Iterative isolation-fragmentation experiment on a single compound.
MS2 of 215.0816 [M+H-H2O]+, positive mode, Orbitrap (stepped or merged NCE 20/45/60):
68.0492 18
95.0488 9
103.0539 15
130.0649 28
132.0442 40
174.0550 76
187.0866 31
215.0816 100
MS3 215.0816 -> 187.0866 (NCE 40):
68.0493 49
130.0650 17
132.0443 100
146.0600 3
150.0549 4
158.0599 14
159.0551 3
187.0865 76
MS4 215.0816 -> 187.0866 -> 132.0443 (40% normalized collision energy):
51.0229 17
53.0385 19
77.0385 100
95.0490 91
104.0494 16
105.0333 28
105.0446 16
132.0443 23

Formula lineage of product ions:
C12H11N2O2+ -(CO)-> C11H11N2O+ -(C3H5N)-> C8H6NO+
Q: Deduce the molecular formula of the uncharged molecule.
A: C12H12N2O3
Q: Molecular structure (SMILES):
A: O=c1c2ccccc2nc(CCC(=O)O)n1C
